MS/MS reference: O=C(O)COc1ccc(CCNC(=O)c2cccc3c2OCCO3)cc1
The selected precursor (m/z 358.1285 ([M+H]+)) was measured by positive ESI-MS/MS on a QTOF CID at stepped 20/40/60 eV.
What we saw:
mz,intensity,formula
103.0551,14,C8H7+
105.0707,12,C8H9+
107.0134,9,C6H3O2+
121.0657,22,C8H9O+
133.0655,11,C9H9O+
163.0397,100,C9H7O3+
179.0711,22,C10H11O3+
358.1289,87,C19H20NO6+
